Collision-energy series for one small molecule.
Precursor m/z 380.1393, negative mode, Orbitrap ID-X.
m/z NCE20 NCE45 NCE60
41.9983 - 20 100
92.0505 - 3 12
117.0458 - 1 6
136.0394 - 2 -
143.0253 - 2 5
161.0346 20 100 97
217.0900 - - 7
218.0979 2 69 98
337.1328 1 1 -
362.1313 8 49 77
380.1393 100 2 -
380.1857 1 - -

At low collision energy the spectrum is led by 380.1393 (C24H18N3O2-); at high energy, 41.9983 (CNO-) takes over.
- Which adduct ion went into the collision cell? [M-H]-
- Predicted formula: C24H19N3O2
- Identify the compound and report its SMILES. Cc1ccc(-c2cc(C(=O)Nc3ccccc3C(N)=O)c3ccccc3n2)cc1
